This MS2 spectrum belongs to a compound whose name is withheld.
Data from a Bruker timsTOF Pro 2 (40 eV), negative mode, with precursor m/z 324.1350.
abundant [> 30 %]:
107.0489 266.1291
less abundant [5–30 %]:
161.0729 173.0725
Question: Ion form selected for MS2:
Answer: [M-H]-
Question: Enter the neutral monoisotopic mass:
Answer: 325.1426
Question: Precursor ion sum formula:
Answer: C18H18N3O3-
Question: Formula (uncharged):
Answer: C18H19N3O3
Question: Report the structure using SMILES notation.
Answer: Cc1ccc(OCC(=O)Nc2ccc(NC(=O)C3CC3)nc2)cc1
